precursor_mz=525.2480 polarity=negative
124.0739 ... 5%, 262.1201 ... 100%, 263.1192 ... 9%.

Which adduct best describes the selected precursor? [2M-H]-. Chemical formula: C13H17N3O3. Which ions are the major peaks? 262.1201 C13H16N3O3-. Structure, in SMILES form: NC(=O)CC1CCN(C(=O)c2ccc(O)nc2)CC1. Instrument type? Bruker timsTOF Pro 2. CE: 40 eV. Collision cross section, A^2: 228.2.
